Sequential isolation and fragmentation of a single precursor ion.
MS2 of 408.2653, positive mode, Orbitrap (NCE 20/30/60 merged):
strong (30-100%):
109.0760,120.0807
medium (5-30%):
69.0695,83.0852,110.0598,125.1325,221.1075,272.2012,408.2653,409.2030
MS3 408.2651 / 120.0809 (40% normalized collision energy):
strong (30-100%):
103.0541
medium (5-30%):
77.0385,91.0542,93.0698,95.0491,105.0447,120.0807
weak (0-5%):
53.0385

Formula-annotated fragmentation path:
C25H34N3O2+, minus C17H24N2O2 gives C8H10N+
Q: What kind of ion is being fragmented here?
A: [M+H]+
Q: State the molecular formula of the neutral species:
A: C25H33N3O2
Q: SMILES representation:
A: CC(C)C1CCC(C(=O)NC(Cc2ccccc2)C(=O)NCc2ccccn2)CC1
